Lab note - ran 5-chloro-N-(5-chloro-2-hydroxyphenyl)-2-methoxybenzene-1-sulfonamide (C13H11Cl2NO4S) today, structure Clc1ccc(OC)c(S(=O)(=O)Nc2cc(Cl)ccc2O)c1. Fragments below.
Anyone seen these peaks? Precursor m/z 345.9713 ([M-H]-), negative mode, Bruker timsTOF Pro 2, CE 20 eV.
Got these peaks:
(111.0007, 8)[C6H4Cl-] (141.0114, 19)[C7H6ClO-] (204.9729, 100)[C7H6ClO3S-] (345.9712, 17)[C13H10Cl2NO4S-]
Ion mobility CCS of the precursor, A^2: 167.4
